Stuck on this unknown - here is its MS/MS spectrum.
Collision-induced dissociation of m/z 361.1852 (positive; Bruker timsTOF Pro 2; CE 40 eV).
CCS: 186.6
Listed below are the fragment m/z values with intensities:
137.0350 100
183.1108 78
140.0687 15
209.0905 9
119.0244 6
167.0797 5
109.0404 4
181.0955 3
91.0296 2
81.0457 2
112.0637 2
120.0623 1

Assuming [M+H]+, subtracting the adduct gives 361.1852 - 1.0073 = 360.1779 Da for the neutral.
How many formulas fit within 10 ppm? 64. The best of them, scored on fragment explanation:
C11H21FN10O3 -0.8 ppm, 100%
C16H23F3N4O2 +1.7 ppm, 100%
C14H20N10O2 +2.4 ppm, 100%
C18H24N4O4 -5.1 ppm, 100%
Both C16H23F3N4O2 and C14H20N10O2 annotate the same product ions, yet the formula is C16H23F3N4O2 (+1.7 ppm, RDBE 6).
Interpretation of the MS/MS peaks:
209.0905 C8H12F3N2O+, loss of C8H12N2O
183.1108 C7H14F3N2+, loss of C9H10N2O2
181.0955 C7H12F3N2+, loss of C9H12N2O2
167.0797 C6H10F3N2+, loss of C10H14N2O2
140.0687 C5H9F3N+, loss of C11H15N3O2
137.0350 C6H5N2O2+, loss of C10H19F3N2
119.0244 C6H3N2O+, loss of C10H21F3N2O
For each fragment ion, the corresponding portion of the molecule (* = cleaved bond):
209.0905 *C(=O)N1CCN(C(C)C(F)(F)F)CC1
183.1108 *N1CCN(C(C)C(F)(F)F)CC1
181.0955 *N1CCN(C(C)C(F)(F)F)CC1
167.0797 *C(N1CCN(*)CC1)C(F)(F)F
Spectrum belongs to N-[2-(propan-2-yloxy)pyridin-3-yl]-4-(1,1,1-trifluoropropan-2-yl)piperazine-1-carboxamide (C16H23F3N4O2); structure given as CC(C)Oc1ncccc1NC(=O)N1CCN(C(C)C(F)(F)F)CC1.
Isomeric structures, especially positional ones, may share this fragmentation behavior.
